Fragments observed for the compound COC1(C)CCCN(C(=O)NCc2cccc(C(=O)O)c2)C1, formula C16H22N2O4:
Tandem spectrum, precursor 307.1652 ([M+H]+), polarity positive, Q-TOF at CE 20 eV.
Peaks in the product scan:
intense (>30%):
275.1394 [C15H19N2O3+], 98.0970 [C6H12N+]
moderate (5-30%):
257.1290 [C15H17N2O2+], 156.1022 [C8H14NO2+]
faint (<5%):
307.1658 [C16H23N2O4+]
CCS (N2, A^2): 168.0
